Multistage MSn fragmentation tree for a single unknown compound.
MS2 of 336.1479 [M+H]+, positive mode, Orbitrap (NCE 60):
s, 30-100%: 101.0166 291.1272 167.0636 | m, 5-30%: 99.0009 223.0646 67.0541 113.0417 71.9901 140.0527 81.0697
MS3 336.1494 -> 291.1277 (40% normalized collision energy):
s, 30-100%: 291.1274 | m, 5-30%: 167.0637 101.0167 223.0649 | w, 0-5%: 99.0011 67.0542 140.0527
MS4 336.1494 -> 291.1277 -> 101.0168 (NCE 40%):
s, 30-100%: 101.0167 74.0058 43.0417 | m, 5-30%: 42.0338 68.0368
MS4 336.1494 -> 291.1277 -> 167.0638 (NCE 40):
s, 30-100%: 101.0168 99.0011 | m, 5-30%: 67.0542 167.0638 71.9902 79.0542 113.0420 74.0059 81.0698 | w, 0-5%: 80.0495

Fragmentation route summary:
C15H22N5O2S+ -(CH3NO)-> C14H19N4OS+
What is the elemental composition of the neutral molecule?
C15H21N5O2S
Proposed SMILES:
C1CCCC1c1cn2nc(N3CCC(O)(C(N)=O)CC3)sc2n1
